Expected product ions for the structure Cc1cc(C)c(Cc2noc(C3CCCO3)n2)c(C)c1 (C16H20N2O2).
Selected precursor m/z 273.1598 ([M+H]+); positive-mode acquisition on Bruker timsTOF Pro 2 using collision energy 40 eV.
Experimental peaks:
mass	Abund [%]
105.071	10
131.086	7
133.102	60
145.077	12
158.097	5
159.094	15
160.101	100
175.124	25
CCS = 162.2
